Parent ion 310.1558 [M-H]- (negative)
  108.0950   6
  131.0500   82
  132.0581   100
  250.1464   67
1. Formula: C18H21N3O2
2. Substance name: rac-(1R,2R)-N-(1-cyclobutyl-1H-pyrazol-5-yl)-2-(2-methoxyphenyl)cyclopropane-1-carboxamide
3. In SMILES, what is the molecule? COc1ccccc1C1CC1C(=O)Nc1ccnn1C1CCC1
4. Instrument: Bruker timsTOF Pro 2
5. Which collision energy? 40 eV
6. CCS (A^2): 200.2
